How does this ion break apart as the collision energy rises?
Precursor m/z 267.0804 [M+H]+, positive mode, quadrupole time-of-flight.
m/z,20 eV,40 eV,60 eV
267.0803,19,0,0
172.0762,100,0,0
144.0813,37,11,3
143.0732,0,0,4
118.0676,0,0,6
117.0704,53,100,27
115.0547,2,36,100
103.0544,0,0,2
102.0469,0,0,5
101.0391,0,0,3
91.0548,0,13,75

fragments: 172.0762 C11H10NO+, 144.0813 C10H10N+, 91.0548 C7H7+
formula: C12H14N2O3S
smiles: Cc1ccc(-c2nc(CNS(C)(=O)=O)co2)cc1
name: N-{[2-(4-methylphenyl)-1,3-oxazol-4-yl]methyl}methanesulfonamide
